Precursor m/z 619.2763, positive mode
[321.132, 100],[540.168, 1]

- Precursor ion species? [2M+Na]+
- Which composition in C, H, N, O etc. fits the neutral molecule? C16H18N4O2
- Calc. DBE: 10
- Instrument: Bruker timsTOF Pro 2
- Energy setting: 20 eV
- Collision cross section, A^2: 239.9
